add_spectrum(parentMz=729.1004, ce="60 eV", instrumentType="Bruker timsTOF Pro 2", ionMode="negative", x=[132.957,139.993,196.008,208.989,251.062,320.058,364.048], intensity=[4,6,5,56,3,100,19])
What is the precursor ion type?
[2M-H]-
Enter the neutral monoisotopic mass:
365.0545
State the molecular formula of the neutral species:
C14H14F3NO5S
Translate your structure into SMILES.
O=C(O)C1CCCN(C(=O)c2ccc(S(=O)(=O)C(F)(F)F)cc2)C1
